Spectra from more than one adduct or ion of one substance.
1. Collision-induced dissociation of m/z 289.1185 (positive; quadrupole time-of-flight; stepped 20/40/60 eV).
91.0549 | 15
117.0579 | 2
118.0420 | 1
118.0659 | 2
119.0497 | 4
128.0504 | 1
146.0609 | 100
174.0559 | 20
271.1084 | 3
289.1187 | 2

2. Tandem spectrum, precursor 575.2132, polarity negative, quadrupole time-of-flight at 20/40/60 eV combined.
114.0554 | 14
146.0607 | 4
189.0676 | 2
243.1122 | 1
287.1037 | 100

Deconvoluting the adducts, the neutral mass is 288.1112 from 289.1185 as [M+H]+, 288.1102 from 575.2132 as [2M-H]-.
- Provide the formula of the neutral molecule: C15H16N2O4
- Main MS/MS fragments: from the [2M-H]- precursor, 287.1037 C15H15N2O4-; 146.0607 C9H8NO-; 114.0554 C5H8NO2-
- Annotation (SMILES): O=C(CN1Cc2ccccc2C1=O)NC1CC(C(=O)O)C1
